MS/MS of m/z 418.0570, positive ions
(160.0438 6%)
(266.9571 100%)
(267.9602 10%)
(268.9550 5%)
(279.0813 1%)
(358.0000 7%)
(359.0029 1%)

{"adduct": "[M+H]+", "formula": "C19H17BrFN3O2", "precursor_ion": "C19H18BrFN3O2+", "fragments": "358.0000 C16H10BrFN3O+; 266.9571 C10H5BrFN2O+; 160.0438 C9H5FN2+", "rdbe": "12", "smiles": "c1(-n2cc(Br)c(C(=O)Nc3ccccc3OCCC)n2)ccccc1F", "name": "4-bromo-1-(2-fluorophenyl)-N-(2-propoxyphenyl)-1H-pyrazole-3-carboxamide", "instrument": "Bruker timsTOF Pro 2", "collision_energy": "40 eV", "ccs": "202.8"}
